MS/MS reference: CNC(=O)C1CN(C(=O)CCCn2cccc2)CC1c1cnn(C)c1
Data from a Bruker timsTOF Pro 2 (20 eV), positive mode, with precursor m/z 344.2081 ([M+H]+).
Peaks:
MAJOR [30-100%] at m/z 209.1402 [C10H17N4O+] 277.1663 [C14H21N4O2+].
MODERATE [5-30%] at m/z 136.0759 [C8H10NO+] 178.0976 [C9H12N3O+] 344.2086 [C18H26N5O2+].
MINOR [0-5%] at m/z 180.1137 [C9H14N3O+] 191.1297 [C10H15N4+].
